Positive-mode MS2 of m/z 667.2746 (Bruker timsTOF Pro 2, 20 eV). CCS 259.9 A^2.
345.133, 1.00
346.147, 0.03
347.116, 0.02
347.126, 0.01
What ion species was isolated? [2M+Na]+. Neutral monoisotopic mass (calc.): 322.1430. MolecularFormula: C18H18N4O2. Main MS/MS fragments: 345.133 C18H18N4NaO2+.
